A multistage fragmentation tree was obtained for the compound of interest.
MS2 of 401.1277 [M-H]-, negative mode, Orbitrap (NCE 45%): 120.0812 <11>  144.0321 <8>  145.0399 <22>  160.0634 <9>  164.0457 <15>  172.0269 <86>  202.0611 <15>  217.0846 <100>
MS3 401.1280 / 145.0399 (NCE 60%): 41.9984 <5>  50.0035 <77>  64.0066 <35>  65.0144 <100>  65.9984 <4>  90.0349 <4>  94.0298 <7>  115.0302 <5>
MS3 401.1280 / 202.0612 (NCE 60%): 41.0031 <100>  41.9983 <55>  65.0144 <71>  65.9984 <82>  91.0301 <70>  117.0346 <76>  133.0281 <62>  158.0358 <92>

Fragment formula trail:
C19H21N4O4S-, minus C9H13NO2S gives C10H8N3O2-
FORMULA	C19H22N4O4S
SMILES	CCN(c1ccccc1)S(=O)(=O)c1cc(-c2[nH]ncc2C(=O)N(C)C)oc1C
NAME	5-{4-[ETHYL(PHENYL)SULFAMOYL]-5-METHYLFURAN-2-YL}-N,N-DIMETHYL-1H-PYRAZOLE-4-CARBOXAMIDE
